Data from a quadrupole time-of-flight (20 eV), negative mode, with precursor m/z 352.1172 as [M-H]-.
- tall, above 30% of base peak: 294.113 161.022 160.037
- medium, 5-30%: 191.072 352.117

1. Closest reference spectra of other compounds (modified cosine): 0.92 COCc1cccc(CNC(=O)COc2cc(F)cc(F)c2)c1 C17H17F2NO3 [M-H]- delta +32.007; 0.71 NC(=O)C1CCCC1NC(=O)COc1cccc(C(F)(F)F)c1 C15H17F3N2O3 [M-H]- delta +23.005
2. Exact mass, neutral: 353.1239
3. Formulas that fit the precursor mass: C18H18F3NO3 (+1.7 ppm), C16H18ClF2N5 (+7.4 ppm), C11H23F4N3OS2 (+7.4 ppm); 76 CHNOPSFCl formulas within 10 ppm
4. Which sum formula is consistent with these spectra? C18H18F3NO3
5. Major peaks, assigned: 294.113 C18H16NO3-; 191.072 C11H11O3-; 161.022 C7H4F3O-
6. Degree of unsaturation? 9
7. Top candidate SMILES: COCc1cccc(CNC(=O)COc2ccc(C(F)(F)F)cc2)c1
